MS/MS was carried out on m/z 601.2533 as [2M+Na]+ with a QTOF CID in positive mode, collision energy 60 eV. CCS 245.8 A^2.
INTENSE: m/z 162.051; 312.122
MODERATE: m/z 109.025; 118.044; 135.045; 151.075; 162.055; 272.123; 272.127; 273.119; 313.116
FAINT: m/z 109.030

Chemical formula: C16H19NO4
Top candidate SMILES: COc1ccc(C(CO)N(C)C(=O)c2occc2C)cc1
Title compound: N-[2-hydroxy-1-(4-methoxyphenyl)ethyl]-N,3-dimethylfuran-2-carboxamide
